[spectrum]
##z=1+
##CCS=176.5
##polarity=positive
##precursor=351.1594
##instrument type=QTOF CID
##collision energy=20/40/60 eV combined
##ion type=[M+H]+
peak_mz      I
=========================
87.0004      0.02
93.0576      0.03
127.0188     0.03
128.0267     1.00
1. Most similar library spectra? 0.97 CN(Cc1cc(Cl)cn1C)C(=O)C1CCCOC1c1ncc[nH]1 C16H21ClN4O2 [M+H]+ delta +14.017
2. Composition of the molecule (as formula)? C17H23ClN4O2
3. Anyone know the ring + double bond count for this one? 8
4. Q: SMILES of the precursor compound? CCn1ccnc1C1OCCC1C(=O)N(C)Cc1cc(Cl)cn1C
